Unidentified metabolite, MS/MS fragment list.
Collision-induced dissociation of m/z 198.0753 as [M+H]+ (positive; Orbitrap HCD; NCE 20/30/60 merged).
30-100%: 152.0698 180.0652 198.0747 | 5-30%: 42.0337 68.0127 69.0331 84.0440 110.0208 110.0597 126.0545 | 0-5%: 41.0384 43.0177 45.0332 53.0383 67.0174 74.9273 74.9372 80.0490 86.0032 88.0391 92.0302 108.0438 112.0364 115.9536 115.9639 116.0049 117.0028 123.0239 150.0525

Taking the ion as [M+H]+, the neutral mass is 198.0753 - 1.0073 = 197.0680 Da.
With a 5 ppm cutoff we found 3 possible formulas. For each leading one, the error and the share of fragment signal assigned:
C7H13F2NOS -2.9 ppm, 50%
C10H12FNS +2.9 ppm, 8%
C9H11NO4 -4.0 ppm, 90%
m/z 152.0698 is explained by C9H11NO4 as C8H10NO2+; no subformula of C7H13F2NOS matches it.
C9H11NO4 was retained as the molecular formula: -4.0 ppm, RDBE 5, best fragment agreement.
Candidate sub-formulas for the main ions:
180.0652 C9H10NO3+, loss of water (H2O)
152.0698 C8H10NO2+, loss of formic acid (or H2O + CO) (CH2O2)
126.0545 C6H8NO2+, loss of C3H4O2
110.0597 C6H8NO+, loss of C3H4O3
84.0440 C4H6NO+, loss of C5H6O3
Identify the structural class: Carboxylic acids and derivatives
The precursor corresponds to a C9H11NO4 species with structure c1(=O)cc(O)cc(C)n1C(C)C(=O)O.
